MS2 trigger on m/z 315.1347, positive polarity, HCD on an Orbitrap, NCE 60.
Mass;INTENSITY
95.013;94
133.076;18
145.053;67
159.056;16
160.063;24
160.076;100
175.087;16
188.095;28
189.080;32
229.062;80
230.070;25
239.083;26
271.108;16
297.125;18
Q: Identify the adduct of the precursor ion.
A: [M+H]+
Q: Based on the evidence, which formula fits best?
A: C17H18N2O4
Q: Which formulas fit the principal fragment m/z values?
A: 239.083 C14H11N2O2+; 230.070 C12H10N2O3+; 229.062 C12H9N2O3+; 189.080 C11H11NO2+; 188.095 C11H12N2O+; 160.076 C10H10NO+; 145.053 C9H7NO+; 95.013 C5H3O2+
Q: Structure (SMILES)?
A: COc1ccc(NC(=O)c2ccco2)cc1N1CCCCC1=O
